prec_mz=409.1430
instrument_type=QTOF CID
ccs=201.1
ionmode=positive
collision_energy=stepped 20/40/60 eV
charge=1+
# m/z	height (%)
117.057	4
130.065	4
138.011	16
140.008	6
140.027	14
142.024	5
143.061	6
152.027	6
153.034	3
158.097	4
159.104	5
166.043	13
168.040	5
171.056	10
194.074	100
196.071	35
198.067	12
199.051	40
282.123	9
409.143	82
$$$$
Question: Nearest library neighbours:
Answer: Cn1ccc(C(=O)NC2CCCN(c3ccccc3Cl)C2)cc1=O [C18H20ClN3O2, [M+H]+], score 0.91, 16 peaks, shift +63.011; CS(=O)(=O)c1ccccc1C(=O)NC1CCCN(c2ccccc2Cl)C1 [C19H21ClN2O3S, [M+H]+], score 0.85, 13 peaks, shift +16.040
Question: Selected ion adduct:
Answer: [M+H]+
Question: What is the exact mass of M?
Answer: 408.1353
Question: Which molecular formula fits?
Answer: C22H21ClN4O2
Question: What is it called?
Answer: N-[1-(2-chlorophenyl)piperidin-3-yl]-6-oxo-1,6-dihydro-[2,4'-bipyridine]-5-carboxamide
Question: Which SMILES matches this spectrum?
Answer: O=C(NC1CCCN(c2ccccc2Cl)C1)c1ccc(-c2ccncc2)[nH]c1=O
